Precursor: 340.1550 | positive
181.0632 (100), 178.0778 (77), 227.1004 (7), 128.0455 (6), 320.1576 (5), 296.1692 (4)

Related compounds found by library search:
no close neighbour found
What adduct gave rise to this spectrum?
[M+H]+
Monoisotopic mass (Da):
339.1471
Formula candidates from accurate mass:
C20H21NO4 (+2.0 ppm), C14H23F2NO6 (-4.8 ppm), C21H22FNS (+6.0 ppm), C10H22ClF4N5O (+8.3 ppm); 46 CHNOPSFCl formulas within 10 ppm
Identify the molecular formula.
C20H21NO4
Which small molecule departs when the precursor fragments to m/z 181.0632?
C7H13NO3
Suggested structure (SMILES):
COc1ccccc1-c1ccc(C(C)NC(=O)C2(C(=O)O)CC2)cc1
Name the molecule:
1-[(1-{2'-methoxy-[1,1'-biphenyl]-4-yl}ethyl)carbamoyl]cyclopropane-1-carboxylic acid
Instrument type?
Bruker timsTOF Pro 2
Energy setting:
20/40/60 eV combined
Collision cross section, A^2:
262.1
